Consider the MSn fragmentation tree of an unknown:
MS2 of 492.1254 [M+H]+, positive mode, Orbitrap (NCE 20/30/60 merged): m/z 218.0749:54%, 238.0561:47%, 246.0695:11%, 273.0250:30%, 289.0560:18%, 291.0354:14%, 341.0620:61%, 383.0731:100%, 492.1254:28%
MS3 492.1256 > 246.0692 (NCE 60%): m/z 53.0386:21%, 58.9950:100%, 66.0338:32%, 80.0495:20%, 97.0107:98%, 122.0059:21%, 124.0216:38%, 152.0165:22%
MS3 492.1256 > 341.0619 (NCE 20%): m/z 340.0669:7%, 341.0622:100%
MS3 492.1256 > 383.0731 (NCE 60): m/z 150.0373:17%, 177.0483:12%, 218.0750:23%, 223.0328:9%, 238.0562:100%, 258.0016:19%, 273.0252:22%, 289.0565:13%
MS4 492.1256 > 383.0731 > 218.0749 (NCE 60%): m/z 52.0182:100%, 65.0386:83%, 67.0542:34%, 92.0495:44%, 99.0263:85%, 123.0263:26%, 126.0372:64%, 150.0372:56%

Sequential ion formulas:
C25H23ClN5O2S+ -(C13H11ClN2O)-> C12H12N3OS+
C25H23ClN5O2S+ -(C8H9NO2)-> C17H14ClN4S+
C25H23ClN5O2S+ -(C6H7NO)-> C19H16ClN4OS+ -(C8H4ClNO)-> C11H12N3S+
- Molecular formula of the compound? C25H22ClN5O2S
- Library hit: birabresib
- What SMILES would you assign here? Cc1sc2c(c1C)C(c1ccc(Cl)cc1)=NC(CC(=O)Nc1ccc(O)cc1)c1nnc(C)n1-2
